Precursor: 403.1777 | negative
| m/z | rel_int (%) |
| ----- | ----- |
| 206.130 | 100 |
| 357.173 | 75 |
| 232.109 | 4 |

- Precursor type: [M+HCOO]-
- From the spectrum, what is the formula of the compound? C19H23FN4O2
- Annotate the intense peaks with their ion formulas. 357.173 C19H22FN4O2-; 232.109 C12H14N3O2-; 206.130 C11H16N3O-
- What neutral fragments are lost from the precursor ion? CH2O2 (formic acid from the adduct) to 357.173
- Structure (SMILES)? CCCC(NC(=O)NCc1ccc(F)cc1)C(=O)NCc1cccnc1
- Substance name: 2-({[(4-fluorophenyl)methyl]carbamoyl}amino)-N-[(pyridin-3-yl)methyl]pentanamide
- MS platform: Bruker timsTOF Pro 2
- CE: 20 eV
- CCS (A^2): 271.7
